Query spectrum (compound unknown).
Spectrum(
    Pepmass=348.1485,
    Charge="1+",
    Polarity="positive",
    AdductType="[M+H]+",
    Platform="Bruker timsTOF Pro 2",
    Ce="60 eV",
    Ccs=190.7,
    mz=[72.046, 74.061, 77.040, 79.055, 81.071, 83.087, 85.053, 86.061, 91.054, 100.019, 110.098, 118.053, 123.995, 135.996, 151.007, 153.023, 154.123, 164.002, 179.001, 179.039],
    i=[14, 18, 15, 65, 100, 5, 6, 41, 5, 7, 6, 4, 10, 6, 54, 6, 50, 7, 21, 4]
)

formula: C18H22ClN3O2
smiles: N#Cc1ccc(NC(=O)CCN2CCOCC23CCCC3)cc1Cl
